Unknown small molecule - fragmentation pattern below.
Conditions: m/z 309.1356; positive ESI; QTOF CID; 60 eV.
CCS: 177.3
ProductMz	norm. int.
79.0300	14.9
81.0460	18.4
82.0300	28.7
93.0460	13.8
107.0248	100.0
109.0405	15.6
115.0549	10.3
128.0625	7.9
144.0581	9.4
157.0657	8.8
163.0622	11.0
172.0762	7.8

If [M+H]+ is correct, the neutral compound is 309.1356 - 1.0073 = 308.1283 Da.
Got 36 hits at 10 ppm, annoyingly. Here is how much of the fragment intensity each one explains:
C14H17FN4O3 -0.5 ppm, 100%
C15H21N2O3P -2.1 ppm, 100%
C16H21ClN2O2 -2.7 ppm, 100%
C17H16N4O2 +3.2 ppm, 100%
Rather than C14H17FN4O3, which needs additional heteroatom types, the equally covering C17H16N4O2 is selected (+3.2 ppm, RDBE 12).
Main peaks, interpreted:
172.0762 C11H10NO+, loss of C6H7N3O
163.0622 C7H7N4O+, loss of C10H10O
157.0657 C11H9O+, loss of C6H8N4O
128.0625 C10H8+, loss of C7H9N4O2
115.0549 C9H7+, loss of C8H10N4O2
For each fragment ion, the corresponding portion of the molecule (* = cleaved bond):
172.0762 *N1CC=C(c2ccc(O)cc2)CC1
157.0657 *CC=C(CC*)c1ccc(O)cc1
The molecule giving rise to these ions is Cc1noc2ncnc(N3CC=C(c4ccc(O)cc4)CC3)c12 (C17H16N4O2).
